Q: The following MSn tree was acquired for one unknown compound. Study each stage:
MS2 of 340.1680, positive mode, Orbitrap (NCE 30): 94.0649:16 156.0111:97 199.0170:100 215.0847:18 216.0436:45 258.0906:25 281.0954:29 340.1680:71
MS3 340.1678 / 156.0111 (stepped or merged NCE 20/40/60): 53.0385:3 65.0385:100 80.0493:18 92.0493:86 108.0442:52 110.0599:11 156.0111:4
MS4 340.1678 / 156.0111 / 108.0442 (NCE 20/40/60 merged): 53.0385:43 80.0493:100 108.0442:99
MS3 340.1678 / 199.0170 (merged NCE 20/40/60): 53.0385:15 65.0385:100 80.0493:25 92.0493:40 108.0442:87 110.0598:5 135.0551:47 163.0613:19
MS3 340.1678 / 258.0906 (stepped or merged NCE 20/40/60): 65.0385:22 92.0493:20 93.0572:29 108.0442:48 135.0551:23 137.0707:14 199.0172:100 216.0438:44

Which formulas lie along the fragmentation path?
C16H26N3O3S+, minus C10H20N2O gives C6H6NO2S+, minus OS gives C6H6NO+
C16H26N3O3S+, minus C9H19N gives C7H7N2O3S+
C16H26N3O3S+, minus C6H10 gives C10H16N3O3S+
adduct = [M+H]+
formula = C16H25N3O3S
smiles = CC(C)NS(=O)(=O)c1ccc(NC(=O)NC2CCCCC2)cc1
